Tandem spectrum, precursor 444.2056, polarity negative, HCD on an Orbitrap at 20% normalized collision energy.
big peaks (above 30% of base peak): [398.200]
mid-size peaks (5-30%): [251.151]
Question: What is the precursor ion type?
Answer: [M+HCOO]-
Question: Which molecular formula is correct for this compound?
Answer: C21H26FN5O2
Question: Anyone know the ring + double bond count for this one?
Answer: 11
Question: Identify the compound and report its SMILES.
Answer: CC(=O)NC(Cc1c[nH]c2cc(F)ccc12)C(=O)Nc1cc(CC(C)(C)C)[nH]n1
